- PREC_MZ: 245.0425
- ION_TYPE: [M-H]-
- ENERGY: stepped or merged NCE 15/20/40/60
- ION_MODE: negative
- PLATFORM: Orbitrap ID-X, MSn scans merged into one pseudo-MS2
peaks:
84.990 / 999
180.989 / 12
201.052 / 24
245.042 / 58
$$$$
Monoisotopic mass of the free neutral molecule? 246.0504
Which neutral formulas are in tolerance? C9H14N2O2S2 (+0.4 ppm), C9H11F5S (-1.6 ppm), C14H8F2O2 (+2.2 ppm), C11H9F3O3 (-2.4 ppm), C7H16FO4PS (+2.8 ppm); 17 CHNOPSFCl formulas within 5 ppm
Write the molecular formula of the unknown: C11H9F3O3
Detected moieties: carboxylic acid, benzene ring, trifluoromethyl
Which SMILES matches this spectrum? O=C(O)C1(c2cccc(OC(F)(F)F)c2)CC1
